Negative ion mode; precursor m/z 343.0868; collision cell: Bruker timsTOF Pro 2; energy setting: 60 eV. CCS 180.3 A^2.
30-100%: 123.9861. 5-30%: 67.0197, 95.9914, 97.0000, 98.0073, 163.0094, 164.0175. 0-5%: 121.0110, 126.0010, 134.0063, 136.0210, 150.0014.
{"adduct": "[M-H]-", "formula": "C16H16N4O3S", "smiles": "O=C(Nc1ccsc1C(=O)NCCCn1ccnc1)c1ccoc1"}
